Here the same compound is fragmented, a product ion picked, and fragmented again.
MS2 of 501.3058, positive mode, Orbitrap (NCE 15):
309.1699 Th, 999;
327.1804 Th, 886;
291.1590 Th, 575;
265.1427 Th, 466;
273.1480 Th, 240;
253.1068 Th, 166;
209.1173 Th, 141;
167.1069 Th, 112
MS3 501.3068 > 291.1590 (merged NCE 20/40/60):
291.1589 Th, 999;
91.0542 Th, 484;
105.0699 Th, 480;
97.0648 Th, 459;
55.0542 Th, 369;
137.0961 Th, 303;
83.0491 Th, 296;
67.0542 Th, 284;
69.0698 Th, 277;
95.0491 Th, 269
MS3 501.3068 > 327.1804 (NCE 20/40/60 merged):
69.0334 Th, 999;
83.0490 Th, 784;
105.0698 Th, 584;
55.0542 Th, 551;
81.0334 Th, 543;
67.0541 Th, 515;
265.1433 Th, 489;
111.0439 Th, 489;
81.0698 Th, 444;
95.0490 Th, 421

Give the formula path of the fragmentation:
C26H45O9+ -(C9H22O5)-> C17H23O4+
C26H45O9+ -(C9H18O3)-> C17H27O6+
1. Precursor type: [M+H]+
2. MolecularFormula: C26H44O9
3. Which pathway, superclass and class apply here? Polyketides > Linear polyketides
4. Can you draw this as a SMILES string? CC(=CC(=O)OCCCCCCCCC(=O)O)CC1OCC(CC2OC2C(C)C(C)O)C(O)C1O
5. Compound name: Mupirocin
